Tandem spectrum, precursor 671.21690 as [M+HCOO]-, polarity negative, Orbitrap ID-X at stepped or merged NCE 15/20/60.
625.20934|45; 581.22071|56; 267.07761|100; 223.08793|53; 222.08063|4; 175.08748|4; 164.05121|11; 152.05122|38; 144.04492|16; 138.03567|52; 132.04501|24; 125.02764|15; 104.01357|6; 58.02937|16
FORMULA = C31H32F2N4O8
FRAGMENTS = 581.22071 C30H31F2N4O6-, 267.07761 C15H11N2O3-, 223.08793 C14H11N2O-
GROUPS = carboxylic acid, amide, alcohol, aniline nitrogen, carbamate, benzene ring, pyridine
SMILES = CC(=O)NCC1CN(c2ccc(OCC3(O)CCN(c4cc5c(cc4F)c(=O)c(C(=O)O)cn5C4CC4)CC3)c(F)c2)C(=O)O1
